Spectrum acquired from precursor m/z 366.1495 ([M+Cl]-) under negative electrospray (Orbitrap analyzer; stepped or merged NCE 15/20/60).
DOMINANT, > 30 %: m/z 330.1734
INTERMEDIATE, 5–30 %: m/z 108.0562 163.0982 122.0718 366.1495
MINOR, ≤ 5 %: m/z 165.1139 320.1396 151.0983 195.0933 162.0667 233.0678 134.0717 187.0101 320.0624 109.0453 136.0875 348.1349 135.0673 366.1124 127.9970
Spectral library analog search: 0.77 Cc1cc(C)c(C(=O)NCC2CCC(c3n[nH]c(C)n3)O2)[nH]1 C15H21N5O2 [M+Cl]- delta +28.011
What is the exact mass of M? 331.1808
Which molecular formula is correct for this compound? C17H22FN5O
Candidate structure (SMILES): c1cc(CNC(=O)CN2CCC(c3n[nH]c(C)n3)C2)cc(F)c1C
